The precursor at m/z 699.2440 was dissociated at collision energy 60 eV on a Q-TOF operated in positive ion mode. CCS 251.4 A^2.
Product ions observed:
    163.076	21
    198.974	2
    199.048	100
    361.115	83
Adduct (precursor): [2M+Na]+. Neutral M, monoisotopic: 338.1267. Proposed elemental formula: C19H18N2O4. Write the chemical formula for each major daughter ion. 361.115 C19H18N2NaO4+, 199.048 C9H8N2NaO2+, 163.076 C10H11O2+. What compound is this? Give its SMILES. CC(C)(NC(=O)Cc1noc2ccccc12)c1ccc2c(c1)OCO2. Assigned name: N-[2-(1,3-dioxaindan-5-yl)propan-2-yl]-2-(1,2-benzoxazol-3-yl)acetamide.
